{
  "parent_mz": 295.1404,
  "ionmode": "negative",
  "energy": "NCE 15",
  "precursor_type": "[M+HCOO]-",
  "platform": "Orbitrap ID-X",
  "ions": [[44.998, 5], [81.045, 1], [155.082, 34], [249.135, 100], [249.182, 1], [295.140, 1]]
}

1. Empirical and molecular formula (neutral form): C12H18N4O2
2. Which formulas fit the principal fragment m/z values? 249.135 C12H17N4O2-, 155.082 C7H11N2O2-
3. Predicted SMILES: Cc1[nH]cnc1CNC(=O)C12CNCC1COC2
